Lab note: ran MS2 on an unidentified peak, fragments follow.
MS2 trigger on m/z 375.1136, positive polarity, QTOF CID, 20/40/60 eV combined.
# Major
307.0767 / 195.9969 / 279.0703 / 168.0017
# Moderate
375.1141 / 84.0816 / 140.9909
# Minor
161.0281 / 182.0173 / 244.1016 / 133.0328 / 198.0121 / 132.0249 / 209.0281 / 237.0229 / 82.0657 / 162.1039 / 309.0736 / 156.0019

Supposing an [M+H]+ ion, M works out to 375.1136 - 1.0073 = 374.1063 Da.
140 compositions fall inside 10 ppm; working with C17H16ClFN6O (+1.4 ppm; RDBE 12).
Candidate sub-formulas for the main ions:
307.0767 C14H13ClFN4O+, loss of C3H4N2
84.0816 C5H10N+, loss of C12H7ClFN5O
Which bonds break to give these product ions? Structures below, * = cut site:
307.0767 *CC1CCCN1C(=O)c1cn(-c2cccc(Cl)c2F)nn1
84.0816 *CC1CCCN1*
Taken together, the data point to O=C(c1cn(-c2cccc(Cl)c2F)nn1)N1CCCC1Cn1ccnc1 (C17H16ClFN6O).
